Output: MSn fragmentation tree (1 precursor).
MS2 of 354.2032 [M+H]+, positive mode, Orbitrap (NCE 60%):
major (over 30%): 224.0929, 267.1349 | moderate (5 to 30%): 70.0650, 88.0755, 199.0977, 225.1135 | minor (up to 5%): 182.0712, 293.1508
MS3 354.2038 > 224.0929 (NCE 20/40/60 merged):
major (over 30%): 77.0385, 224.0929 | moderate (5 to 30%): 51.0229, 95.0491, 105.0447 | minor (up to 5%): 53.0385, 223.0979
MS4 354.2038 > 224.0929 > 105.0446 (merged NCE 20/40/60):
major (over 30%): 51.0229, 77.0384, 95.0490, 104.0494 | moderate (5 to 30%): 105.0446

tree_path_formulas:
C18H24N7O+ -(C6H14N2O)-> C12H10N5+
formula	C18H23N7O
smiles	Cn1ncc2c(Nc3ccccc3)nc(N3CCN(CCO)CC3)nc21
